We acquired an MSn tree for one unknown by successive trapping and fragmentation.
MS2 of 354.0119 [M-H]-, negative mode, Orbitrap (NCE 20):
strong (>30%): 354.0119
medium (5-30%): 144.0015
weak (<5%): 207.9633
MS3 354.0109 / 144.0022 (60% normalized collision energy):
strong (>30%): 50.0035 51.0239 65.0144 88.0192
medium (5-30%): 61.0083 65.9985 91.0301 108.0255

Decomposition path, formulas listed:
C14H10ClFN3O3S-, minus C8H6N2O3S gives C6H4ClFN-
FORMULA: C14H11ClFN3O3S
SMILES: Cc1oc(-c2ccn[nH]2)cc1S(=O)(=O)Nc1ccc(F)c(Cl)c1
NAME: N-(3-CHLORO-4-FLUOROPHENYL)-2-METHYL-5-(1H-PYRAZOL-5-YL)FURAN-3-SULFONAMIDE
